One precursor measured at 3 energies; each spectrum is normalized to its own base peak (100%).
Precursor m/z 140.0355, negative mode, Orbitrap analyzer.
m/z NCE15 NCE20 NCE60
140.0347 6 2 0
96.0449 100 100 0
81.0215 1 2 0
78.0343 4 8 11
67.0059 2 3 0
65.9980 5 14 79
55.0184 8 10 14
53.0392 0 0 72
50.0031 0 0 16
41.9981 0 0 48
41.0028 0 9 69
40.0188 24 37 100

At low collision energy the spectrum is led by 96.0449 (C5H6NO-); at high energy, 40.0188 (C2H2N-) takes over.
ADDUCT: [M-H]-
FORMULA: C6H7NO3
SMILES: CCc1oncc1C(=O)O
